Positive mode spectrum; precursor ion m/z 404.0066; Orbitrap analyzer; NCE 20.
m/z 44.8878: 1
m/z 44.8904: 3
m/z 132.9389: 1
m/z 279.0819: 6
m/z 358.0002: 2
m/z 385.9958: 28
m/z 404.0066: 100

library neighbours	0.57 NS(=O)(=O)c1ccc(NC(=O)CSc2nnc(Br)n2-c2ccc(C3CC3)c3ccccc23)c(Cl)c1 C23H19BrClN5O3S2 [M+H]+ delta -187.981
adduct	[M+H]+
neutral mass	402.9990
formula	C17H14BrN3O2S
fragments	385.9958 C17H13BrN3OS+; 279.0819 C16H13N3S+
groups	carboxylic acid, thioether, benzene ring, aryl bromide
smiles	O=C(O)CSc1nnc(Br)n1-c1ccc(C2CC2)c2ccccc12
name	Lesinurad
